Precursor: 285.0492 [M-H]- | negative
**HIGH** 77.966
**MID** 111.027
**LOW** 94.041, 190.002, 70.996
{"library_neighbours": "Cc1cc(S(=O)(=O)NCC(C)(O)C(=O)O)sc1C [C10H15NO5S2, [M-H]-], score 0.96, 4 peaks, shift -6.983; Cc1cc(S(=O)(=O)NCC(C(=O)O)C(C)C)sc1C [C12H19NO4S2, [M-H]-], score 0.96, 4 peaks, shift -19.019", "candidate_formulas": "C8H8F2N8S (+1.4 ppm), C13H13F2O3P (-2.0 ppm), C10H14N4O2S2 (+2.3 ppm); 47 CHNOPSFCl formulas within 10 ppm", "formula": "C10H14N4O2S2", "smiles": "n1c[nH]nc1C(C)NS(=O)(=O)c1cc(C)c(C)s1", "name": "4,5-dimethyl-N-[1-(1H-1,2,4-triazol-3-yl)ethyl]thiophene-2-sulfonamide", "instrument": "Bruker timsTOF Pro 2", "collision_energy": "60 eV", "ccs": "161.3"}
